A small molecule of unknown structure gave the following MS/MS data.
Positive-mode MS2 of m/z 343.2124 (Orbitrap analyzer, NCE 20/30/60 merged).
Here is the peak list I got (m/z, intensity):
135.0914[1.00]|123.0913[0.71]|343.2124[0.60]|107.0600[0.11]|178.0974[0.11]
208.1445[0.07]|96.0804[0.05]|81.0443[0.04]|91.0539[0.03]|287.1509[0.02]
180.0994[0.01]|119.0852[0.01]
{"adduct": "[M+H]+", "neutral_mass": "342.2056", "precursor_ion": "C19H27N4O2+", "formula": "C19H26N4O2", "rdbe": "9", "smiles": "CCCCOc1ccc(NC(=O)NCc2cnn3c2CCCC3)cc1"}
